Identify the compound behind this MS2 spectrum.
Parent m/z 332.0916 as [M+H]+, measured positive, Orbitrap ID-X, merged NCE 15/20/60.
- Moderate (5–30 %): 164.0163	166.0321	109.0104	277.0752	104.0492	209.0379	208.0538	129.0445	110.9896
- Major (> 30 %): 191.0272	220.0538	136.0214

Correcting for [M+H]+, the parent compound comes out at 332.0916 - 1.0073 = 331.0843 Da.
Only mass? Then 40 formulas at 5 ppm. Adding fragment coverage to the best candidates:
C10H17ClF3N5S -0.6 ppm, 72%
C12H15ClFN5O3 -1.3 ppm, 60%
C8H13F4N7OS +1.5 ppm, 79%
C12H17N3O6S +1.6 ppm, 95%
C13H13N7O2S -2.5 ppm, 100%
Best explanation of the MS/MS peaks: C13H13N7O2S (-2.5 ppm, RDBE 11).
Interpreting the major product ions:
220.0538 C10H10N3OS+, loss of C3H4N4O
208.0538 C9H10N3OS+, loss of C4H4N4O
166.0321 C8H8NOS+, loss of C5H6N6O
164.0163 C8H6NOS+, loss of C5H8N6O
136.0214 C7H6NS+, loss of C6H8N6O2
Here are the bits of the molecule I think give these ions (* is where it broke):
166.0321 *NC(=O)c1c(*)sc2c1CCC2
164.0163 *NC(=O)c1c(*)sc2c1CCC2
Our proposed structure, Cc1noc(CNC(=O)c2c(-n3cnnn3)sc3c2CCC3)n1, matches the formula C13H13N7O2S.
